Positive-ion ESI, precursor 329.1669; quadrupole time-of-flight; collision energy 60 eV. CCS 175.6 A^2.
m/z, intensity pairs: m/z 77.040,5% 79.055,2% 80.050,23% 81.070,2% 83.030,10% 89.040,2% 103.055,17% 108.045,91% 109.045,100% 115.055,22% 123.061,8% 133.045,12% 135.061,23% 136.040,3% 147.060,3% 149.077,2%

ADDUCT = [M+H]+
FORMULA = C19H21FN2O2
SMILES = Cc1cc(O)nc(C(=O)N2CCCC2(C)Cc2cccc(F)c2)c1
NAME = 6-{2-[(3-fluorophenyl)methyl]-2-methylpyrrolidine-1-carbonyl}-4-methylpyridin-2-ol
